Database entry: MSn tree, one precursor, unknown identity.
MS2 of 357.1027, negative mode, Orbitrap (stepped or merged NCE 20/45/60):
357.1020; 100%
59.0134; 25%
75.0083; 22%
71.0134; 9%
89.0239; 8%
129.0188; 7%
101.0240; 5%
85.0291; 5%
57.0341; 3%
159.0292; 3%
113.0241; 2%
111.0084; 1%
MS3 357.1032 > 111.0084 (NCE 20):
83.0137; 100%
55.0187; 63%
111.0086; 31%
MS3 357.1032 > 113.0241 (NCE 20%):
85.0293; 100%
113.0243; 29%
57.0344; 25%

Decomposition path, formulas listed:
C12H21O12- -(C7H18O9)-> C5H3O3-
C12H21O12- -(C7H16O9)-> C5H5O3-
- What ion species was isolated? [M-H]-
- Elemental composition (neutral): C12H22O12
- SMILES: OC(=O)C(O)C(O)C(OC1OC(CO)C(O)C(O)C1O)C(O)CO
- What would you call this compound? Lactobionic acid
